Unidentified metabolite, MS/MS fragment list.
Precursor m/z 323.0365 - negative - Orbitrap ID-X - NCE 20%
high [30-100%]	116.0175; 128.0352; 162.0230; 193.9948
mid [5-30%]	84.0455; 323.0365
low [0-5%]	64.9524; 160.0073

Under [M-H]-, neutral M equals 323.0365 + 1.0073 = 324.0438 Da.
Within 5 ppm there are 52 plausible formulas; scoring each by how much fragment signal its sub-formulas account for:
C10H11ClF2N4O4 +0.3 ppm, 86%
C9H11F2N4O5P +0.8 ppm, 86%
C11H9FN6O3S -1.0 ppm, 83%
C12H13N4O3PS -2.5 ppm, 99%
C10H16N2O6S2 -3.7 ppm, 100%
Only C10H16N2O6S2 explains m/z 64.9524, assigning it to HS2-; C12H13N4O3PS does not.
Fragment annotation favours C10H16N2O6S2, with a -3.7 ppm error and RDBE of 4.
Diagnostic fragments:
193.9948 C5H8NO3S2-, loss of C5H7NO3
162.0230 C5H8NO3S-, loss of C5H7NO3S
128.0352 C5H6NO3-, loss of C5H9NO3S2
116.0175 C4H6NOS-, loss of C6H9NO5S
84.0455 C4H6NO-, loss of C6H9NO5S2
Taken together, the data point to N,N'-Diacetyl-L-cystine (C10H16N2O6S2; CC(=O)NC(CSSCC(NC(C)=O)C(=O)O)C(=O)O).
What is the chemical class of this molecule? Amino acids, peptides, and analogues
